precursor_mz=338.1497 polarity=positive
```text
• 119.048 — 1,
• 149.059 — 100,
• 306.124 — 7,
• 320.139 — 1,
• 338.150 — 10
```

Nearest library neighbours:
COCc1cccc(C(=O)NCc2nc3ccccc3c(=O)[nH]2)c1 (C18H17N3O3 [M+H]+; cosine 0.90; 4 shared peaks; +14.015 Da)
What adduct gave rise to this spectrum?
[M+H]+
Top-ranked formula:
C19H19N3O3
Which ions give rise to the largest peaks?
306.124 C18H16N3O2+
In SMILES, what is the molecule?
COCc1cccc(C(=O)N(C)Cc2nc(=O)c3ccccc3[nH]2)c1
Instrument:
Orbitrap ID-X
Collision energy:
20% (normalized)
